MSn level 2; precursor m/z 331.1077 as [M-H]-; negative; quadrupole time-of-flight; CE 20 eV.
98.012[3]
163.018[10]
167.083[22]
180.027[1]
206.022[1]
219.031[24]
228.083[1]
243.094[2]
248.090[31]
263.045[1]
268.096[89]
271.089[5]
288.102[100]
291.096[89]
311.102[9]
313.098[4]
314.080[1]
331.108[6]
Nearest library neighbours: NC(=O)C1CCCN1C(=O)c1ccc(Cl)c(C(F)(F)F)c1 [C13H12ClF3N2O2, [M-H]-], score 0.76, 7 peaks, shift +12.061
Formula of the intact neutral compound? C15H16F4N2O2
Which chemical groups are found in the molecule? amide; benzene ring; trifluoromethyl; aryl fluoride
Structure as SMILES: NC(=O)CN(C(=O)c1ccc(F)c(C(F)(F)F)c1)C1CCCC1
